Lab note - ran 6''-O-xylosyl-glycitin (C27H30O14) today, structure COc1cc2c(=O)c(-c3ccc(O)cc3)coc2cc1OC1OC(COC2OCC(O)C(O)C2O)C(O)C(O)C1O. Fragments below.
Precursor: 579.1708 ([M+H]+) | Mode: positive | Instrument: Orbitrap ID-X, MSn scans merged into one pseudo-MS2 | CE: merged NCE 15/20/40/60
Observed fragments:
118.041 7
168.057 6
197.060 7
225.055 6 C14H9O3+
229.086 6
242.057 23 C14H10O4+
270.052 31 C15H10O5+
285.076 100 C16H13O5+
